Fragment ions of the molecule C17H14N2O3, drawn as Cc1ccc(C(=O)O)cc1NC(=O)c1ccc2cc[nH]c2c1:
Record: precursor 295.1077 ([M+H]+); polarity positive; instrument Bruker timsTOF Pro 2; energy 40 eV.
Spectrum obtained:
strong (>30%): 144.0453 116.0502
medium (5-30%): 118.0657 150.0558 135.0447
weak (<5%): 91.0549 107.0500 89.0393
Ion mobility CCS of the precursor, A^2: 172.2
